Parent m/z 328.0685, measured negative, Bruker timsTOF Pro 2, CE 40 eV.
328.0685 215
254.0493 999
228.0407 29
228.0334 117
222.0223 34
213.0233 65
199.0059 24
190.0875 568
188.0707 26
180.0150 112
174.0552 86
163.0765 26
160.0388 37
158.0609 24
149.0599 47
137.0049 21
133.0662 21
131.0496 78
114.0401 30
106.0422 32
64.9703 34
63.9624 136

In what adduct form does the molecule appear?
[M-H]-
Candidate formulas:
C14H19NO4S2 (+0.7 ppm), C9H14F3N5O3S (-3.6 ppm), C8H17Cl2N7O3 (-3.7 ppm), C13H16ClN3O5 (-6.3 ppm), C12H10F3N5O3 (+6.7 ppm); 69 CHNOPSFCl formulas within 10 ppm
Chemical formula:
C14H19NO4S2
Formula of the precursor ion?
C14H18NO4S2-
What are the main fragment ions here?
254.0493 C11H12NO4S-, 228.0334 C9H10NO4S-, 180.0150 C5H10NO2S2-, 131.0496 C9H7O-, 63.9624 O2S-
Identify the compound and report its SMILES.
COC(=O)c1cccc(S(=O)(=O)NC2CCSCC2)c1C
